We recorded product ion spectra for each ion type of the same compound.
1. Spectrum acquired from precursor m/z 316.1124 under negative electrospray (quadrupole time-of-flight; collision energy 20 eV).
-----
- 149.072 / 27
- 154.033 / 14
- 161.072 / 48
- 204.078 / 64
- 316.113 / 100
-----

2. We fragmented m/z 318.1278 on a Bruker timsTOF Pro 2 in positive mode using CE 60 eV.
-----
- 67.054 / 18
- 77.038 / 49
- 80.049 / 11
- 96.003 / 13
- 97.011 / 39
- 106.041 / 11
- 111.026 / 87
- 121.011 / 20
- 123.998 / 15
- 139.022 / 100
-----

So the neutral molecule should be 317.1197 from 316.1124 as [M-H]-; 317.1205 from 318.1278 as [M+H]+.
FORMULA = C16H19N3O2S
FRAGMENTS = from the [M-H]- precursor, 204.078 C10H10N3O2-, 161.072 C9H9N2O-, 154.033 C7H8NOS-, 149.072 C8H9N2O-
SMILES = CCc1ccsc1C(=O)NCCC(=O)NCc1ccncc1
